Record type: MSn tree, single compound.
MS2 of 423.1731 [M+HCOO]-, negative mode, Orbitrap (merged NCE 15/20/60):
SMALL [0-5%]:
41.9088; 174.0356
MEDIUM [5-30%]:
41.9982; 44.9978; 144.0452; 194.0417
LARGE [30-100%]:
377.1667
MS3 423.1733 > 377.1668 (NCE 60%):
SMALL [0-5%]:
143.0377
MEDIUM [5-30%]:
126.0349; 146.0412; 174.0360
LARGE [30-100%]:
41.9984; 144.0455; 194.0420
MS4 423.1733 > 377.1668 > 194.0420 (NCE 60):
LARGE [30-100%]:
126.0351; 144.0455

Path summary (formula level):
C21H25F2N2O5- -(CH2O2)-> C20H23F2N2O3- -(C10H17NO2)-> C10H6F2NO-
Molecular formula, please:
C20H24F2N2O3
Identity:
HPGDS inhibitor 2
Predicted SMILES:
CC(C)(O)C1CCC(NC(=O)c2cnc3cc(OC(F)F)ccc3c2)CC1
